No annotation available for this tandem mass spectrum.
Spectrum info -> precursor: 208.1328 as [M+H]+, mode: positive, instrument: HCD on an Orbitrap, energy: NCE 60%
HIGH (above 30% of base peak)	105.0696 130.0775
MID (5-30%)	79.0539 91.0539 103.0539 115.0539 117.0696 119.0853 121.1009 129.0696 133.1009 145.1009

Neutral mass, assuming [M+H]+: 208.1328 - 1.0073 = 207.1255 Da.
We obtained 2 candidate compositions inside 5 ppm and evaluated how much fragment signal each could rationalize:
C12H17NO2 -2.0 ppm, 92%
C7H18ClN5 +2.2 ppm, 0%
C12H17NO2 explains m/z 105.0696 as C8H9+, a fragment for which C7H18ClN5 has no subformula.
C12H17NO2 was retained as the molecular formula: -2.0 ppm, RDBE 5, best fragment agreement.
Given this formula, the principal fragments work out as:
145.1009 C11H13+, loss of CH5NO2
133.1009 C10H13+, loss of glycine (C2H5NO2)
130.0775 C10H10+, loss of C2H8NO2
129.0696 C10H9+, loss of C2H9NO2
121.1009 C9H13+, loss of C3H5NO2
119.0853 C9H11+, loss of C3H7NO2
117.0696 C9H9+, loss of C3H9NO2
105.0696 C8H9+, loss of C4H9NO2
91.0539 C7H7+, loss of C5H11NO2; benzyl/tropylium
Parts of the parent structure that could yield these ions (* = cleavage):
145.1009 *C(*)Cc1c(C)cc(C)cc1C
133.1009 *Cc1c(C)cc(C)cc1C
121.1009 *c1c(C)cc(C)cc1C
119.0853 *c1c(C)cc(C)cc1C
The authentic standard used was 2-Amino-3-(2,4,6-trimethylphenyl)propanoic acid, C12H17NO2, SMILES Cc1cc(C)c(CC(N)C(=O)O)c(C)c1.
What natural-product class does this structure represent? Amino acids and Peptides > Small peptides > Aminoacids
Where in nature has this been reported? Mus musculus
